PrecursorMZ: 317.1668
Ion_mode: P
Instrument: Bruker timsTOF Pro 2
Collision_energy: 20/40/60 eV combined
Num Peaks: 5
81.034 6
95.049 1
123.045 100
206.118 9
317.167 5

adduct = [M+H]+
candidate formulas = C13H24F4N2S (-0.3 ppm), C11H21FN8S (+0.4 ppm), C18H21FN2O2 (+2.6 ppm); 34 CHNOPSFCl formulas within 10 ppm
formula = C18H21FN2O2
smiles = c1c(C)oc(C)c1C(=O)N1CCC(Nc2ccccc2F)CC1
